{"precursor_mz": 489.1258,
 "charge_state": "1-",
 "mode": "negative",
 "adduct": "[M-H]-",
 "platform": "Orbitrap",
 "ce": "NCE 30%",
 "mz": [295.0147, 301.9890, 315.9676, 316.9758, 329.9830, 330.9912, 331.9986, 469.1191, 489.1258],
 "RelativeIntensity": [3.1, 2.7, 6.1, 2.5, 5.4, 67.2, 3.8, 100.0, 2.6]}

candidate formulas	C24H25Cl2FN4O2 (-1.6 ppm), C14H28F2O16 (-3.0 ppm), C24H24ClFN2O6 (+4.9 ppm); 224 CHNOPSFCl formulas within 5 ppm
formula	C24H25Cl2FN4O2
precursor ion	C24H24Cl2FN4O2-
fragments	469.1191 C24H23Cl2N4O2-; 331.9986 C15H8Cl2N3O2-; 330.9912 C15H7Cl2N3O2-; 329.9830 C15H6Cl2N3O2-; 315.9676 C14H4Cl2N3O2-
smiles	O(C)c1cc2c(Nc3ccc(Cl)c(Cl)c3F)ncnc2cc1OCC1CC2CN(C)CC2C1
name	Tesevatinib
